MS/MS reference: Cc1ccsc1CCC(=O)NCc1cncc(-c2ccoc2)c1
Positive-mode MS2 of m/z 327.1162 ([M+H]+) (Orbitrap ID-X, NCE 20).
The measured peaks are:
low abundance: 111.0262 [C6H7S+], 158.0599 [C10H8NO+]. less abundant: 175.0865 [C10H11N2O+]. abundant: 327.1158 [C18H19N2O2S+].
